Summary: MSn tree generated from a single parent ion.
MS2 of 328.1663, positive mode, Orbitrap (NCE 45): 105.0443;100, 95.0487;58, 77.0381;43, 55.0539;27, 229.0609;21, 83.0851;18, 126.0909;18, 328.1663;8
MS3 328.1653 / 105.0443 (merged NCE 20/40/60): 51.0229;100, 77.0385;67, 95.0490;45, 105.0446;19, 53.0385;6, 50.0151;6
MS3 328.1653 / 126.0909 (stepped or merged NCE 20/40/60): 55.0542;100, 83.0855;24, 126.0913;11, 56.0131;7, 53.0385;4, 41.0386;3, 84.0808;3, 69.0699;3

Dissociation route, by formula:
C18H22N3O3+, minus C11H10N2O2 gives C7H12NO+
What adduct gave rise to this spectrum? [M+H]+. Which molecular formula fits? C18H21N3O3. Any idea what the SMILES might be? c1(C(=O)N2CCC(C)CC2)nn(-c2ccccc2)c(=O)cc1OC.
